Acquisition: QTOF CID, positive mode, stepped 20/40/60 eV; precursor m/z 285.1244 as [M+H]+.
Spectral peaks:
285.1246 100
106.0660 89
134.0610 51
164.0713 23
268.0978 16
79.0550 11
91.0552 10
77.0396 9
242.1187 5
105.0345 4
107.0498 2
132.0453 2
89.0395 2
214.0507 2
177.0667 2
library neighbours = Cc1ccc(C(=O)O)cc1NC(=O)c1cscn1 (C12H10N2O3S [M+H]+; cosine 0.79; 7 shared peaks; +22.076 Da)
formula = C16H16N2O3
fragments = 164.0713 C9H10NO2+, 134.0610 C8H8NO+, 106.0660 C7H8N+
diagnostic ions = 105.0345 = benzoyl, 91.0552 = benzyl/tropylium, 77.0396 = phenyl
groups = amide, imide, benzene ring
name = 4-[(1,3-dioxo-2,3,3a,4,7,7a-hexahydro-1H-isoindol-2-yl)methyl]benzamide
smiles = c1cc(C(N)=O)ccc1CN1C(=O)C2CC=CCC2C1=O
